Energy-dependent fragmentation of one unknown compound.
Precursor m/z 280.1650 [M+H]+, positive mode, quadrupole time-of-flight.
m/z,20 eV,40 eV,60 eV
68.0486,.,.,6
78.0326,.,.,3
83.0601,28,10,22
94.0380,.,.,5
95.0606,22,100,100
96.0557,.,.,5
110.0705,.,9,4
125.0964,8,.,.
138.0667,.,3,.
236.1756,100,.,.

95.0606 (C5H7N2+) becomes the base peak at high energy, while 236.1756 (C13H22N3O+) holds that role at low energy.
FRAGMENTS: 236.1756 C13H22N3O+; 95.0606 C5H7N2+; 83.0601 C4H7N2+
FORMULA: C14H21N3O3
SMILES: O=C(O)C(NC(=O)C1CC1C(C)(C)C)c1ccnn1C
